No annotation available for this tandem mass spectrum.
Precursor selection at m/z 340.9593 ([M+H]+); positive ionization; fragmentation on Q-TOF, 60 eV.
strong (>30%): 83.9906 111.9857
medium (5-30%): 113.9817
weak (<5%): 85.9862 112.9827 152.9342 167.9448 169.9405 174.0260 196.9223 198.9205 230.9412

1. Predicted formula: C12H9BrN2O3S
2. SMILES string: COC(=O)c1cc(NC(=O)c2cscn2)ccc1Br
